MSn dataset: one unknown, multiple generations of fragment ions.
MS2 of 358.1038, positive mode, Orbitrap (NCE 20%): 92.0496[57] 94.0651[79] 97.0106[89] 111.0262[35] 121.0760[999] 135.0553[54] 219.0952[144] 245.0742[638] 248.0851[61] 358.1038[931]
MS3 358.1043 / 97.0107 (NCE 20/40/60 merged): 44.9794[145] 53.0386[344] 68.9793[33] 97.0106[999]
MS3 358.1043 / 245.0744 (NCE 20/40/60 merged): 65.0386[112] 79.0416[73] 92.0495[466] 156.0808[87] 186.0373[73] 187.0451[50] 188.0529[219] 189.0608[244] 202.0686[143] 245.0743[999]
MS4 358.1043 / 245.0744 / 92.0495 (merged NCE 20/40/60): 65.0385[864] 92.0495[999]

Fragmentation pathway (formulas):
C18H20N3OS2+, minus C13H15N3OS gives C5H5S+
C18H20N3OS2+, minus C5H7NS gives C13H13N2OS+, minus C7H7NOS gives C6H6N+
Question: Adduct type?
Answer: [M+H]+
Question: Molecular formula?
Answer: C18H19N3OS2
Question: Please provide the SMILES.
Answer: O=C(NCc1cccs1)N(CCc1cccs1)Cc1cccnc1
